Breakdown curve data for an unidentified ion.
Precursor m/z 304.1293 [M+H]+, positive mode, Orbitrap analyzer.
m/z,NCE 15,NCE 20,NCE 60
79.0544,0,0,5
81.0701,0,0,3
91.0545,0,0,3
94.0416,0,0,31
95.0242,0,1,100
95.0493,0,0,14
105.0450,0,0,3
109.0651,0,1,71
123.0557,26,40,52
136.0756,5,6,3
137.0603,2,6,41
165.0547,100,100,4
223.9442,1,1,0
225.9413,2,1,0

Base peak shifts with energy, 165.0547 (C9H9O3+) first, then 95.0242 (C4H3N2O+) at the top of the ramp.
1. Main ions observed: 165.0547 C9H9O3+; 137.0603 C8H9O2+; 123.0557 C6H7N2O+; 109.0651 C7H9O+; 95.0493 C6H7O+; 95.0242 C4H3N2O+; 94.0416 C6H6O+
2. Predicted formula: C15H17N3O4
3. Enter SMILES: C(NC(=O)c1cnn(CC)c1)(C(=O)O)c1ccc(OC)cc1
